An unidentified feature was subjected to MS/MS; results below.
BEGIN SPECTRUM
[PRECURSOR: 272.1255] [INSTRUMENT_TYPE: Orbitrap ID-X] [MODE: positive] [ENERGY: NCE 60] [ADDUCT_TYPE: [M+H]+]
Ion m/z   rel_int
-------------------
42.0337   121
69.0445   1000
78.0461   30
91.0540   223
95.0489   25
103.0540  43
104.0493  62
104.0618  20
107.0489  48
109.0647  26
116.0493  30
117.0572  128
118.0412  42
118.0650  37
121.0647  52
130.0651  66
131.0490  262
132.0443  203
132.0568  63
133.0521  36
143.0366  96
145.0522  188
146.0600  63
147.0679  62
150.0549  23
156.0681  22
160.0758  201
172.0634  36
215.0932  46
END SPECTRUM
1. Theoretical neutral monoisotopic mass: 271.1182
2. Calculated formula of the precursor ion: C12H14N7O+
3. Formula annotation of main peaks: 172.0634 C10H8N2O+, 107.0489 C7H7O+, 91.0540 C7H7+, 78.0461 C6H6+
4. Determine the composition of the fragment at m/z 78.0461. C6H6+
5. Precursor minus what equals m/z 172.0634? C2H6N5
6. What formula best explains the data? C12H13N7O
7. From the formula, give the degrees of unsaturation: 10
8. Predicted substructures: methoxy; benzene ring
9. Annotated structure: c1cccc(-c2cn(Cc3nnnn3C)nn2)c1OC
